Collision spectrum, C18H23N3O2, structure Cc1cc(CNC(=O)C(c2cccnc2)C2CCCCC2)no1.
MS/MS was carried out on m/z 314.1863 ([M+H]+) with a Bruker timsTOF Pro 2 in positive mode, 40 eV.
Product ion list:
strong (>30%): 174.128 [C12H16N+]
medium (5-30%): 92.050 [C6H6N+] 93.058 [C6H7N+] 94.066 [C6H8N+] 106.066 [C7H8N+] 118.066 [C8H8N+] 202.123 [C13H16NO+]
weak (<5%): 81.071 [C6H9+] 113.072 [C5H9N2O+] 120.045 [C7H6NO+] 132.081 [C9H10N+] 145.089 [C10H11N+]
